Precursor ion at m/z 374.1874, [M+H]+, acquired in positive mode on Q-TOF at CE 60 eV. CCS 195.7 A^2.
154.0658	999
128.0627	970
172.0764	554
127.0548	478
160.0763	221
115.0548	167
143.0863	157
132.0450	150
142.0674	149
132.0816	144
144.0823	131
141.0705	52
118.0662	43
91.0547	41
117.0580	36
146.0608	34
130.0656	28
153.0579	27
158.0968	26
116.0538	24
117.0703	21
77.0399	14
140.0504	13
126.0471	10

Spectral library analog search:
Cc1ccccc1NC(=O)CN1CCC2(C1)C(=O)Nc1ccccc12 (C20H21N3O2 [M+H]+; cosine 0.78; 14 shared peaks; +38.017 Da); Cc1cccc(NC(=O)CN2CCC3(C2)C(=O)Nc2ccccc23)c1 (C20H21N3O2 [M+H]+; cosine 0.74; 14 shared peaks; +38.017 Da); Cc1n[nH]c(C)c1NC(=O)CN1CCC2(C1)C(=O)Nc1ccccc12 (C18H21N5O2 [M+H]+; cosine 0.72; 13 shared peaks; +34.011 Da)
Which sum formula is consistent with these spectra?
C23H23N3O2
Fragment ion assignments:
172.0764 C11H10NO+; 160.0763 C10H10NO+; 154.0658 C11H8N+; 128.0627 C10H8+; 127.0548 C10H7+
Unsaturation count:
14
Resolved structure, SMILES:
O=C(NCC1C2Cc3ccccc3C12)N1CCC2(C1)C(=O)Nc1ccccc12
